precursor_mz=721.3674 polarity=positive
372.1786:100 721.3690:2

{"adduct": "[2M+Na]+", "formula": "C19H27NO5", "fragments": "372.1786 C19H27NNaO5+", "instrument": "Bruker timsTOF Pro 2", "collision_energy": "20/40/60 eV combined", "ccs": "266.8"}
